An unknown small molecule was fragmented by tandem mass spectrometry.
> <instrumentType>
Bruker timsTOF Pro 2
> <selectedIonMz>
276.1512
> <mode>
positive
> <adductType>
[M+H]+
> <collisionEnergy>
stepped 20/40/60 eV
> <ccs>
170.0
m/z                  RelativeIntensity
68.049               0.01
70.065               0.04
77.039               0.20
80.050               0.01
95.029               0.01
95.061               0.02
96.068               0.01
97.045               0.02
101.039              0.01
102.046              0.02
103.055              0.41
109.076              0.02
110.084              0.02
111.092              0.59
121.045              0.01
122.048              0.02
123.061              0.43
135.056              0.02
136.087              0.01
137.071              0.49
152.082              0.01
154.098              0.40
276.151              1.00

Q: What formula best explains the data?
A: C15H18FN3O
Q: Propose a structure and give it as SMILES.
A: Cc1nn(C)c(C)c1C(=O)NC(C)c1cccc(F)c1
